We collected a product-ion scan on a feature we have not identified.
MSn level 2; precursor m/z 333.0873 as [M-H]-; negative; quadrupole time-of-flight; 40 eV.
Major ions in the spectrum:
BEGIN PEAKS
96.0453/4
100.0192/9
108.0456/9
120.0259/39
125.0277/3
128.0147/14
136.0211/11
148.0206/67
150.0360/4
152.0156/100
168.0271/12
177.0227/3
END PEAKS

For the [M-H]- case the neutral comes to 333.0873 + 1.0073 = 334.0946 Da.
90 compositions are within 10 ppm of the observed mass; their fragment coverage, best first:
C9H12F2N8O4 -1.1 ppm, 100%
C14H14F4N2O3 +1.6 ppm, 100%
C12H11FN8O3 +2.3 ppm, 100%
C10H13F3N8S +2.9 ppm, 100%
Fragment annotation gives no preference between C14H14F4N2O3 and C9H12F2N8O4; C14H14F4N2O3 is the formula (+1.6 ppm, RDBE 7).
Interpreting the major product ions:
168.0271 C8H4F2NO-, loss of C6H9F2NO2
152.0156 C7H3FNO2-, loss of C7H10F3NO
148.0206 C8H3FNO-, loss of C6H10F3NO2
128.0147 C8H2NO-, loss of C6H11F4NO2
120.0259 C7H3FN-, loss of C7H10F3NO3
These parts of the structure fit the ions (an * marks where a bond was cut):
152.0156 *Oc1cc(F)ccc1NC(*)=O
The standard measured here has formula C14H14F4N2O3 and structure O=C1CCCC(C(=O)Nc2ccc(F)cc2OCC(F)(F)F)N1.
